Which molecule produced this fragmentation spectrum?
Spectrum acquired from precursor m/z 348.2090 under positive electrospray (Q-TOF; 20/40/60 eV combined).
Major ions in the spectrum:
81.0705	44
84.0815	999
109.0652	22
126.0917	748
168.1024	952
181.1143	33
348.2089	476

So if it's [M+H]+, the molecule itself is 348.2090 - 1.0073 = 347.2017 Da.
Mass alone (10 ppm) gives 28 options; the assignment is C19H26FN3O2, error +2.4 ppm, RDBE 8.
Product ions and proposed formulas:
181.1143 C10H14FN2+, loss of C9H13NO2
168.1024 C9H14NO2+, loss of C10H13FN2
126.0917 C7H12NO+, loss of C12H15FN2O
84.0815 C5H10N+, loss of C14H17FN2O2; tetrahydropyridinium (piperidine type)
81.0705 C6H9+, loss of C13H18FN3O2
Which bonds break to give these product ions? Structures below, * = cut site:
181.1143 *Nc1c(F)cccc1N1CCCC1
168.1024 *C(=O)CC1CCCCN1C(C)=O
126.0917 *C1CCCCN1C(C)=O
84.0815 *C1CCCCN1*
What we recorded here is 2-(1-acetylpiperidin-2-yl)-N-[2-fluoro-6-(pyrrolidin-1-yl)phenyl]acetamide, with formula C19H26FN3O2 and SMILES c1(NC(=O)CC2CCCCN2C(C)=O)c(F)cccc1N1CCCC1.
